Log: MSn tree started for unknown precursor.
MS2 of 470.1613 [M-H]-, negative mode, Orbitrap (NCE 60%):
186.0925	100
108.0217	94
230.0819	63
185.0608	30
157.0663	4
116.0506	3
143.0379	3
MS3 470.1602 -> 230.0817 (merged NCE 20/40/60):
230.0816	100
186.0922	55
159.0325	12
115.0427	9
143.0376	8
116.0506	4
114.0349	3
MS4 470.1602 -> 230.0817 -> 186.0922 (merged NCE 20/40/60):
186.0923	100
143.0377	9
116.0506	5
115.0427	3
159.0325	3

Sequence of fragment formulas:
C28H24NO6- -(C15H12O3)-> C13H12NO3- -(CO2)-> C12H12NO-
{"formula": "C28H25NO6", "smiles": "CC(C)C(=O)c1cn(CC(=O)COc2ccc(Oc3ccccc3)cc2)c2ccc(C(=O)O)cc12"}
